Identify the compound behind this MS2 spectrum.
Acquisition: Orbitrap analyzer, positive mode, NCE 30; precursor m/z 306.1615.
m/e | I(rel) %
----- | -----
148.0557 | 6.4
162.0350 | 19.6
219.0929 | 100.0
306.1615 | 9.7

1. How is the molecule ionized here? [M+H]+
2. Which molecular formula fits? C16H20FN3O2
3. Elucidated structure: O=C(NCCCN1CCOCC1)c1cc2cc(F)ccc2[nH]1
